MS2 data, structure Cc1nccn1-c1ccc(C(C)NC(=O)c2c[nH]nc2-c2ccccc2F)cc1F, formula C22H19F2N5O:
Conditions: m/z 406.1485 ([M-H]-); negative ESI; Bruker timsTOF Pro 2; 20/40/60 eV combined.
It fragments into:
peak_mz,Abundance,assignment
114.035,2,C8H4N-
133.046,4,
140.030,3,
141.046,7,C9H5N2-
161.052,76,C9H6FN2-
168.032,4,
175.068,3,C10H8FN2-
183.044,16,C10H5N3O-
366.136,2,C22H16N5O-
371.118,3,C21H14FN5O-
386.143,9,C22H17FN5O-
406.149,100,C22H18F2N5O-
CCS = 201.9
